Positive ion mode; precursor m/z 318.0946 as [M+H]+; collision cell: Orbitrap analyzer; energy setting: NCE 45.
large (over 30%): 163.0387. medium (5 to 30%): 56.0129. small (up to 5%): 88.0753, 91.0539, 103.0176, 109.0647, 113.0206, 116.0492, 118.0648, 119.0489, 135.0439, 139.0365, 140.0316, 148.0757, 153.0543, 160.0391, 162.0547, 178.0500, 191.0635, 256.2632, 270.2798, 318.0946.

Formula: C14H14F3NO4
Rdbe: 7
Smiles: COC(=O)c1ccc(C(=O)N2CC(OCC(F)(F)F)C2)cc1
